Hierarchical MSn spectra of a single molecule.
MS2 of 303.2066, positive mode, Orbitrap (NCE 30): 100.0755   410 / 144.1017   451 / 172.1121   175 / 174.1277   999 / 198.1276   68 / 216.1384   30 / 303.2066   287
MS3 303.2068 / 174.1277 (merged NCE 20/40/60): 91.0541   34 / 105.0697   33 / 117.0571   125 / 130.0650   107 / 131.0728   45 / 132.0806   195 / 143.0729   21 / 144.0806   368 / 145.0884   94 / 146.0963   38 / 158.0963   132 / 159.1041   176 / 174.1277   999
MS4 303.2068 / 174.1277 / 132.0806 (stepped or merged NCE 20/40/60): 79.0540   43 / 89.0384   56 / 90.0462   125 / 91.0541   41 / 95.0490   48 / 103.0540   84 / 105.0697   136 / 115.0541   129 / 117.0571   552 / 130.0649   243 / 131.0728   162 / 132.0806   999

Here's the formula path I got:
C18H27N2O2+, minus C6H11NO2 gives C12H16N+, minus C3H6 gives C9H10N+
adduct	[M+H]+
formula	C18H26N2O2
smiles	Cc1ccc2c(c1)c(C)c(C)n2CC(O)CN1CCOCC1
